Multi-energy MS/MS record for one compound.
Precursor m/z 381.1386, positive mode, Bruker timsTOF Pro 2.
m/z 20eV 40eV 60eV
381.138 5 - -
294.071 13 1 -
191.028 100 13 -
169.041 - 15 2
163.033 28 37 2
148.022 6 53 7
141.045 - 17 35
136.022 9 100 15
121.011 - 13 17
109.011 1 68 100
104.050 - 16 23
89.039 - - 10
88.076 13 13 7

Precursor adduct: [M+H]+
What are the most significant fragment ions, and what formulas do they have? 294.071 C16H12N3OS+, 169.041 C10H5N2O+, 163.033 C8H7N2S+, 148.022 C8H6NS+, 141.045 C9H5N2+, 136.022 C7H6NS+, 121.011 C7H5S+, 109.011 C6H5S+
Proposed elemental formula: C20H20N4O2S
Please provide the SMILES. N#Cc1nc(-c2ccccc2)oc1NCC(c1cccs1)N1CCOCC1
